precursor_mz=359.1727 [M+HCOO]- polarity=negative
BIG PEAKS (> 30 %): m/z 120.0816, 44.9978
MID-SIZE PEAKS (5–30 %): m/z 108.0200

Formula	C17H22N4O2
Smiles	Cc1ccc(NC(=O)Nc2cnn(C3CCOCC3)c2)cc1C
Instrument	Orbitrap ID-X
Collision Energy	NCE 60%
